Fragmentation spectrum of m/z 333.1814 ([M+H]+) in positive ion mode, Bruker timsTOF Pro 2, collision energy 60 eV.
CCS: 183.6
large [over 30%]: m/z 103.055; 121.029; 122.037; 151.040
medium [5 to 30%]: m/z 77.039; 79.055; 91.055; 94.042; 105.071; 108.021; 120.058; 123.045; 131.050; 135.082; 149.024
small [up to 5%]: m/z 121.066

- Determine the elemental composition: C18H24N2O4
- Putative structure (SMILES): C=CCOc1ccc(C(=O)N2CCC(C(=O)N(C)C)C2)cc1OC
